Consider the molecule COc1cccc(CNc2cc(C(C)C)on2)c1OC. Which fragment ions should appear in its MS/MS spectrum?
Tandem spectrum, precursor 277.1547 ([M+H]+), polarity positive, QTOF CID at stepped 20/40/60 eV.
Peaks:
136.053; 100%,
151.076; 66%,
135.045; 43%,
91.055; 29%,
77.039; 4%,
121.066; 3%,
65.039; 3%,
78.046; 2%
CCS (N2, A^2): 164.2
